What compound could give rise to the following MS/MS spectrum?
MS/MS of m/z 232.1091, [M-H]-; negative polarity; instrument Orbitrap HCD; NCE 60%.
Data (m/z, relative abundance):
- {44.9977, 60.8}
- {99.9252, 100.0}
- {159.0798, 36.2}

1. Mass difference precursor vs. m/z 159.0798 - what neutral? C3H5O2
2. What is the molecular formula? C12H15N3O2
3. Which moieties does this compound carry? carboxylic acid, pyridine, pyrazole
4. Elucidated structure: CCc1cc(C(=O)O)c2c(C)nn(CC)c2n1
